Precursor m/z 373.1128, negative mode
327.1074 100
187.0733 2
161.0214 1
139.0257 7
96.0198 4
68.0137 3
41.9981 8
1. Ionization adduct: [M+HCOO]-
2. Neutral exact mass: 328.1147
3. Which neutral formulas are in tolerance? C14H15F3N4O2 (-0.3 ppm), C19H18ClFN2 (+1.0 ppm), C12H20N6OS2 (+1.8 ppm); 31 CHNOPSFCl formulas within 5 ppm
4. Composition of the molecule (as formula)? C14H15F3N4O2
5. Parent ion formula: C15H16F3N4O4-
6. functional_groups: amide, benzene ring, trifluoromethyl
7. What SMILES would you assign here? CC(C)(C(=O)NCc1n[nH]c(=O)[nH]1)c1cccc(C(F)(F)F)c1
8. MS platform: Orbitrap ID-X
9. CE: stepped or merged NCE 15/20/60
